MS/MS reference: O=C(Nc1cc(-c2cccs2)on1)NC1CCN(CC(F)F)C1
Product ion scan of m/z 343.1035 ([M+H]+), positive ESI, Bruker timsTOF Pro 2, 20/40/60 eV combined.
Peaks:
abundant at m/z 343.1042 [C14H17F2N4O2S+] 193.0075 [C8H5N2O2S+] 151.1050 [C6H13F2N2+] 134.0781 [C6H10F2N+].
less abundant at m/z 177.0841 [C7H11F2N2O+] 167.0369 150.0014 [C7H4NOS+] 122.0063 [C6H4NS+].
Ion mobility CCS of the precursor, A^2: 180.3
